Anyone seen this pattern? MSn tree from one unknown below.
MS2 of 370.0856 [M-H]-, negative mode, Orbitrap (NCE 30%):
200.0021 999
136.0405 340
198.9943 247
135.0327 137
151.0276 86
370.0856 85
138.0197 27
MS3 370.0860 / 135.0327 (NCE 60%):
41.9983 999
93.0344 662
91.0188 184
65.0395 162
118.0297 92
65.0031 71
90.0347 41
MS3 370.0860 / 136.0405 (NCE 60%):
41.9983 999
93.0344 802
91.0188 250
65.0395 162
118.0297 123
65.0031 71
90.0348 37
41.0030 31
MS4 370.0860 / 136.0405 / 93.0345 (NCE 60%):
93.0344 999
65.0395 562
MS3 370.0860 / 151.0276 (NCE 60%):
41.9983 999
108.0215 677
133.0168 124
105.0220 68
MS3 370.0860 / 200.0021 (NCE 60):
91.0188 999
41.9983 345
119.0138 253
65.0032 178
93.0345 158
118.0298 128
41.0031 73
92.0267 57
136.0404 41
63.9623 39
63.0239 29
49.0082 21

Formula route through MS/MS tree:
C18H16N3O4S-, minus C11H11N2O2S gives C7H5NO2-
C18H16N3O4S-, minus C11H10N2O2S gives C7H6NO2-, minus CHNO gives C6H5O-
C18H16N3O4S-, minus C11H10N2 gives C7H6NO4S-
{"formula": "C18H17N3O4S", "smiles": "NC(=O)c1cc(S(=O)(=O)Nc2ccc3cc(C4CC4)[nH]c3c2)ccc1O", "name": "CD73-IN-1"}
